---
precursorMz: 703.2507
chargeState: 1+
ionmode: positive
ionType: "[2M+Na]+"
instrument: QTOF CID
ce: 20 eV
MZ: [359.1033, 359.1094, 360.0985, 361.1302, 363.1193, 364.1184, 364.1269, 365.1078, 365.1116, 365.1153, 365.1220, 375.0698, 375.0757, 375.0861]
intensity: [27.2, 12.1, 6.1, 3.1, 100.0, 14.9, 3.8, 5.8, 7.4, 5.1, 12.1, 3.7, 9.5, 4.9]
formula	C15H21ClN4O3
fragments	363.1193 C15H21ClN4NaO3+
